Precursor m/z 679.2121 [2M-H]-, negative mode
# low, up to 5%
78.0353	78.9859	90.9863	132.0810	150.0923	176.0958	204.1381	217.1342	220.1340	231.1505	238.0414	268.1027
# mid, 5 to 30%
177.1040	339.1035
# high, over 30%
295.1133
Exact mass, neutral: 340.1093. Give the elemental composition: C15H20N2O5S. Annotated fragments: 217.1342 C13H17N2O-; 177.1040 C10H13N2O-; 90.9863 C2H3O2S-. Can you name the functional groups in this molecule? carboxylic acid; amide; sulfone; pyridine. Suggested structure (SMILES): CCCCN(C(=O)c1ccc(C(=O)O)nc1)C1CCS(=O)(=O)C1. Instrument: Bruker timsTOF Pro 2. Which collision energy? 60 eV. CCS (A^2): 249.6.
